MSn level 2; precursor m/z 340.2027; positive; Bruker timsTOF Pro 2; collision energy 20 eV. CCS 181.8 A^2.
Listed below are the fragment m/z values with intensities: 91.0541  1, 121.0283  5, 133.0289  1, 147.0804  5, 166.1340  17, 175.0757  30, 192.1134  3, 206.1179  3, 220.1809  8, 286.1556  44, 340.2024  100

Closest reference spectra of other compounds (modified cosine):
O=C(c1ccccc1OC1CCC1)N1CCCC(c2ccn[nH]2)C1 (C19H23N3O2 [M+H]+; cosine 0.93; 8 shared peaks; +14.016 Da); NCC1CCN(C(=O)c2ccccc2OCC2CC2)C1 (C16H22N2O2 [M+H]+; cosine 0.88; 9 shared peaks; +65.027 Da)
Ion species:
[M+H]+
Predicted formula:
C20H25N3O2
Ion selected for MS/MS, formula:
C20H26N3O2+
Count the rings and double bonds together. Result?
10
Best-matching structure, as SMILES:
Cc1cc(C2CCCN(C(=O)c3ccccc3OC3CCC3)C2)n[nH]1
